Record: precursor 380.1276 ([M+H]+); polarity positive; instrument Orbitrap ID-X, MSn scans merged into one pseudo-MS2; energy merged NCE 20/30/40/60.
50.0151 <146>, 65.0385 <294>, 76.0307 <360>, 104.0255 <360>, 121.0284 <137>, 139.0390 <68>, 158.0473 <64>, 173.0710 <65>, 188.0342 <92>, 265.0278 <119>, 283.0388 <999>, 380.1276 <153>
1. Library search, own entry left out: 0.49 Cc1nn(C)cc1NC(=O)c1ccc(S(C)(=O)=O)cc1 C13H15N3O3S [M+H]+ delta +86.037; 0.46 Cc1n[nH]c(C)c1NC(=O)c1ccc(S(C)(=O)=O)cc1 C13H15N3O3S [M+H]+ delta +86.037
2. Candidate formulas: C17H21N3O5S (+0.3 ppm), C12H19ClF5N5O (+1.3 ppm), C9H21Cl2F2N9O (-2.9 ppm), C10H15F6N7O2 (+3.1 ppm), C14H28ClF2NO2S2 (-3.9 ppm); 63 CHNOPSFCl formulas within 5 ppm
3. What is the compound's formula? C17H21N3O5S
4. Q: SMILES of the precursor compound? Cc1cc(NS(=O)(=O)c2cccc(C(=O)N3CCOCC(C)C3)c2)no1
